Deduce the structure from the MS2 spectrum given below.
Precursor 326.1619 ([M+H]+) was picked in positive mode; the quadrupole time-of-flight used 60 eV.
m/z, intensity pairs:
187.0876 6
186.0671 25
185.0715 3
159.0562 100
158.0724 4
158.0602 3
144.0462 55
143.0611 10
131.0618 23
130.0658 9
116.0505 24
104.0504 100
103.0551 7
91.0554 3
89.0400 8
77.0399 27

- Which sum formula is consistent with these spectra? C17H19N5O2
- What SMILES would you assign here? Cc1ccc(-n2cnnc2)c(C(=O)N2CCN(C3CC3)C(=O)C2)c1
